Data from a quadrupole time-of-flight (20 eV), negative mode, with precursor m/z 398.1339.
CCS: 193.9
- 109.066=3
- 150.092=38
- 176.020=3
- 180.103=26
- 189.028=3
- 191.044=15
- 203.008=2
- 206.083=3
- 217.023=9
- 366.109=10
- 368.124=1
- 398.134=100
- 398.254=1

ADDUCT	[M-H]-
CANDIDATE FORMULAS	C14H26ClN3O8 (+0.8 ppm), C18H20F3N3O4 (+1.5 ppm), C14H25ClF2N5O2P (+2.3 ppm); 127 CHNOPSFCl formulas within 10 ppm
FORMULA	C18H20F3N3O4
PRECURSOR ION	C18H19F3N3O4-
GROUPS	methoxy, urea, pyridine, morpholine, furan, trifluoromethyl
SMILES	CCc1ccc(C2COCCN2C(=O)Nc2cnc(C(F)(F)F)cc2OC)o1
